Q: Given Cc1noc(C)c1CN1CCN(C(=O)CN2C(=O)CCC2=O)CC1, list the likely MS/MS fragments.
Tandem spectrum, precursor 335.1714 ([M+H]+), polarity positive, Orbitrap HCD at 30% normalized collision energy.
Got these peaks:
68.0491; 24
87.0913; 5
110.0596; 100
226.1187; 40
